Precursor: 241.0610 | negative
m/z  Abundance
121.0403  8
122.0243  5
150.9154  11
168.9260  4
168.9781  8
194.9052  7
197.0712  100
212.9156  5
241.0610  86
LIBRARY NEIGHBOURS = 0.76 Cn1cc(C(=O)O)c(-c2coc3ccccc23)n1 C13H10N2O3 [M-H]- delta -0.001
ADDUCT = [M-H]-
CANDIDATE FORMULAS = C9H14F3O2P (-0.3 ppm), C10H14ClF3O (-1.0 ppm), C11H12F2N2S (-2.7 ppm), C13H10N2O3 (-3.6 ppm), C5H12ClFN6O2 (-4.8 ppm); 11 CHNOPSFCl formulas within 5 ppm
FORMULA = C13H10N2O3
SMILES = O=C(O)c1cccc(NC(=O)c2cccnc2)c1
INSTRUMENT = Orbitrap ID-X
COLLISION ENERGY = NCE 20
